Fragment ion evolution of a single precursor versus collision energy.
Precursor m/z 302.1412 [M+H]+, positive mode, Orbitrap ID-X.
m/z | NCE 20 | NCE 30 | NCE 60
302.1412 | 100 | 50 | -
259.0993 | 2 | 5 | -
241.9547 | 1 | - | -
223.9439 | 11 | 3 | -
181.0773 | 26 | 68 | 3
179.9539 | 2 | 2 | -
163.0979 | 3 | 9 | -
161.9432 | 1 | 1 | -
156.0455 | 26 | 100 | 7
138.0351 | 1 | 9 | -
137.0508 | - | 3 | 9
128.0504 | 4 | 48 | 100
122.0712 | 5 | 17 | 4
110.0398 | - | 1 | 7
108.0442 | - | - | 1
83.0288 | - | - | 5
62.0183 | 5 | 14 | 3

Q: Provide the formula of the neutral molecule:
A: C15H16FN5O
Q: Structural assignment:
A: Cc1cc(F)cnc1C(=O)N1CCN(c2ncccn2)CC1
